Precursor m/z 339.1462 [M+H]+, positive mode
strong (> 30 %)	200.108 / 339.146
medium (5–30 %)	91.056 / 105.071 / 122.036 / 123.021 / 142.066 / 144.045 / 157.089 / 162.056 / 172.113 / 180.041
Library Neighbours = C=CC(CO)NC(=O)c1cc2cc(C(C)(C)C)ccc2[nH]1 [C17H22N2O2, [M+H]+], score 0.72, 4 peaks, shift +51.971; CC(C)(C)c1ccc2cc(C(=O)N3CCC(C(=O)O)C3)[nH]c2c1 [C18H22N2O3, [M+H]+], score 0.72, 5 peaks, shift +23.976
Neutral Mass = 338.1379
Formula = C18H18N4O3
Smiles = CC(C)(C)c1ccc(-c2cc(NC(=O)c3ccc(=O)[nH]n3)on2)cc1
Instrument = Bruker timsTOF Pro 2
Collision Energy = 20/40/60 eV combined
